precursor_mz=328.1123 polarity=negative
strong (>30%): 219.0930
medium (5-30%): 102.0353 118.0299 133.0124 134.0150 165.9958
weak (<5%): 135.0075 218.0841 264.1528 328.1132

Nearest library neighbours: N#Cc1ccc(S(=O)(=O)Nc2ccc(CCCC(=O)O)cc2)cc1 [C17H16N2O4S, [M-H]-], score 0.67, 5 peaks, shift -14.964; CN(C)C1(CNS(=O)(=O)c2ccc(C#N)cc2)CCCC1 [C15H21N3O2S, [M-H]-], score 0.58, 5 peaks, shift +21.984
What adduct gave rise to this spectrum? [M-H]-
Formula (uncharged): C17H19N3O2S
Formula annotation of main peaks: 165.9958 C7H4NO2S-; 102.0353 C7H4N-
functional_groups: tertiary amine; aniline nitrogen; nitrile; sulfonamide; benzene ring
Suggested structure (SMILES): Cc1ccc(NS(=O)(=O)c2ccc(C#N)cc2)c(CN(C)C)c1
Which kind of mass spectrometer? Bruker timsTOF Pro 2
Energy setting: 40 eV
CCS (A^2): 178.9
